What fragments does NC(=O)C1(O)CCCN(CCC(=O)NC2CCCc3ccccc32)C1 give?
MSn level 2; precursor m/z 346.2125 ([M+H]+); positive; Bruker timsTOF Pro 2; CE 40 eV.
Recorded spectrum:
82.066:38[C5H8N+] 91.055:33[C7H7+] 110.061:67[C6H8NO+] 112.077:123[C6H10NO+] 131.086:341[C10H11+] 139.087:593[C7H11N2O+] 157.098:999[C7H13N2O2+]
